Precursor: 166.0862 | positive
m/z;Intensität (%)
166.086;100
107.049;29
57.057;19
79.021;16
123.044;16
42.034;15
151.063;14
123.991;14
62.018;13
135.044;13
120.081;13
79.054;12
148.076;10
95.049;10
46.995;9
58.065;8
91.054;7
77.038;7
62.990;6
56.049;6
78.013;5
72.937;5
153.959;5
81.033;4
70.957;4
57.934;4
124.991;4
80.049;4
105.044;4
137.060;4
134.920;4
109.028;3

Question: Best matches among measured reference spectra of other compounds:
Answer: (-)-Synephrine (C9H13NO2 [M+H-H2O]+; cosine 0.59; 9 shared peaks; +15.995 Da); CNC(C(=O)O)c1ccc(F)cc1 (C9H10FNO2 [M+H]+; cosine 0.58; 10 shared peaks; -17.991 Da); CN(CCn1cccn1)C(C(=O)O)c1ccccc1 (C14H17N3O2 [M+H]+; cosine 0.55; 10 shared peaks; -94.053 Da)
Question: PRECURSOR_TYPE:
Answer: [M+H-H2O]+
Question: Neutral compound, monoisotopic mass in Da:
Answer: 183.0895
Question: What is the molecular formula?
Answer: C9H13NO3
Question: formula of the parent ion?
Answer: C9H12NO2+
Question: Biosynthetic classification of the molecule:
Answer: Alkaloids; Tyrosine alkaloids; Phenylethylamines
Question: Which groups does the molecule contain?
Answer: phenol, alcohol, secondary amine, benzene ring
Question: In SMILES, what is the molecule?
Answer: CNCC(O)c1ccc(O)c(O)c1
Question: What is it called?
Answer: DL-Adrenaline
Question: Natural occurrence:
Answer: Vicia faba, Homo sapiens, Hemidesmus indicus
Question: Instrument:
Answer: Orbitrap ID-X
Question: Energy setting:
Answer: NCE 20/30/60 merged
